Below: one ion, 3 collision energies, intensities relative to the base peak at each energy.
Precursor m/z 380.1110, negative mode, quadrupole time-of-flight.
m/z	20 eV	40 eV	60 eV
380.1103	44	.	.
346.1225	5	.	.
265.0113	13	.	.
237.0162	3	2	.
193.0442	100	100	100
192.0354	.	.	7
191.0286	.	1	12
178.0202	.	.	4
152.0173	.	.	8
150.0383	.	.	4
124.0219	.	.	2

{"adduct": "[M-H]-", "formula": "C17H23N3O3S2", "smiles": "Cc1sc2nc(CSCC(=O)N3CC(C)OC(C)C3)[nH]c(=O)c2c1C"}
